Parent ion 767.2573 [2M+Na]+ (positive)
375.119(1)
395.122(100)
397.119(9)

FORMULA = C17H22F2N2O3S
INSTRUMENT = Bruker timsTOF Pro 2
COLLISION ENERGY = 40 eV
CCS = 260.1
